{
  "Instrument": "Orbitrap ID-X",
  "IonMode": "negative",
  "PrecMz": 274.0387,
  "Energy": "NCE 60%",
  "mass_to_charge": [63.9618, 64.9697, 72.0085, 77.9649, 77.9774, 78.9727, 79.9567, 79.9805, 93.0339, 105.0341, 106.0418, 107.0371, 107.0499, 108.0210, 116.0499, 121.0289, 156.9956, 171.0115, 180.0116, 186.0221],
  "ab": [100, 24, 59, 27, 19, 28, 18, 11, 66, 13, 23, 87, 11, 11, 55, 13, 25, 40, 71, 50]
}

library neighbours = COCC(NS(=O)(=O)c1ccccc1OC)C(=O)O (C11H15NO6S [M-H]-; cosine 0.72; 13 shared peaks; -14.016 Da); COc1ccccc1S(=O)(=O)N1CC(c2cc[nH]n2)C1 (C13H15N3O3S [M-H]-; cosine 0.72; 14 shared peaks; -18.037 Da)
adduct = [M-H]-
candidate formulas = C10H13NO6S (-1.4 ppm), C11H6FN5O3 (+1.9 ppm), C8H7F2N5O4 (-2.3 ppm); 18 CHNOPSFCl formulas within 5 ppm
formula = C10H13NO6S
fragments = 180.0116 C8H6NO2S-; 93.0339 C6H5O-; 63.9618 O2S-
groups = carboxylic acid, alcohol, methoxy, sulfonamide, benzene ring
smiles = COc1ccccc1S(=O)(=O)NC(CO)C(=O)O
name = (2R)-3-hydroxy-2-(2-methoxybenzenesulfonamido)propanoic acid
